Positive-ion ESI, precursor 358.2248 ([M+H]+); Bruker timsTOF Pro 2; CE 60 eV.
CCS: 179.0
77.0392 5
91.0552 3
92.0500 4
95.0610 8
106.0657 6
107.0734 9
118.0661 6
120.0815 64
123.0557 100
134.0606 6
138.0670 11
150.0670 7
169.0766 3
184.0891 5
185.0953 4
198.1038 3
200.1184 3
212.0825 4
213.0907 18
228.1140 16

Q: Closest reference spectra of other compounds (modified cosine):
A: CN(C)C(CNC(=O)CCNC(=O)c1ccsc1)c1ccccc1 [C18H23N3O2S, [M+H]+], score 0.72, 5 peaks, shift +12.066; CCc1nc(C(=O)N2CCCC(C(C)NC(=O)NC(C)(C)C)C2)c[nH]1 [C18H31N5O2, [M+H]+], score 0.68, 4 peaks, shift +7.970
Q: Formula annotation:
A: C19H27N5O2
Q: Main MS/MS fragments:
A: 228.1140 C13H14N3O+, 123.0557 C6H7N2O+, 120.0815 C8H10N+
Q: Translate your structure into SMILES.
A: COC1CCN(Cc2cn(C)nc2C(=O)NCCc2ccncc2C)C1
